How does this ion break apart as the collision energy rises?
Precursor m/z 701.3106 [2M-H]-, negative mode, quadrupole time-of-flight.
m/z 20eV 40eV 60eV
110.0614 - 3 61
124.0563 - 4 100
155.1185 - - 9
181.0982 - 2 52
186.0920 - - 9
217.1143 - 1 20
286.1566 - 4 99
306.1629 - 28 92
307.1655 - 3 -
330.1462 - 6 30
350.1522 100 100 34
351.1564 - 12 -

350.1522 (C17H21FN3O4-) is most intense at low collision energy but is overtaken by 124.0563 (C7H7FN-) at high collision energy.
{"fragments": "350.1522 C17H21FN3O4-; 330.1462 C17H20N3O4-; 286.1566 C16H20N3O2-; 217.1143 C13H14FN2-; 181.0982 C9H13N2O2-; 124.0563 C7H7FN-; 110.0614 C6H8NO-", "formula": "C17H22FN3O4", "smiles": "C1CC(C(=O)Nc2cc(C(=O)O)c(C)cc2F)CCN1C(=O)N(C)C"}
